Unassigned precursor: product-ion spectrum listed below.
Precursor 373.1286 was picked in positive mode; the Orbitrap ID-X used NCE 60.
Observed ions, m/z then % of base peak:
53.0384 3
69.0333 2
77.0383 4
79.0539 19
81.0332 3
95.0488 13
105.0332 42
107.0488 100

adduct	[M+H-H2O]+
formula	C20H22O8
class	Organic oxygen compounds > Organooxygen compounds > Carbohydrates and carbohydrate conjugates
name	Populin
smiles	O=C(OCC1OC(Oc2ccccc2CO)C(O)C(O)C1O)c1ccccc1
main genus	Populus
